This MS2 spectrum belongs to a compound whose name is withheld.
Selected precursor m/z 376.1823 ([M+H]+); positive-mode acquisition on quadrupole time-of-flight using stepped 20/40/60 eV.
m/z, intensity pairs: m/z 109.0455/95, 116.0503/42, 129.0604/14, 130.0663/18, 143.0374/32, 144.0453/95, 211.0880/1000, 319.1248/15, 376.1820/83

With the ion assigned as [M+H]+, the free molecule has mass 376.1823 - 1.0073 = 375.1750.
formula_candidates=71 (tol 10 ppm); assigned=C23H22FN3O; error=+0.9 ppm; rdbe=14
The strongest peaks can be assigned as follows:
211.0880 C13H11N2O+, loss of C10H12FN
144.0453 C9H6NO+, loss of C14H17FN2
143.0374 C9H5NO+, loss of C14H18FN2
109.0455 C7H6F+, loss of C16H17N3O; fluorobenzyl
Fragment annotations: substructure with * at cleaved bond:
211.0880 *C(=O)c1cn(CCCC#N)c2ccccc12
144.0453 *C(=O)c1cn(*)c2ccccc12
143.0374 *C(=O)c1cn(*)c2ccccc12
109.0455 *Cc1ccc(F)cc1
Correct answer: N#CCCCn1cc(C(=O)N(Cc2ccc(F)cc2)C2CC2)c2ccccc21 with formula C23H22FN3O
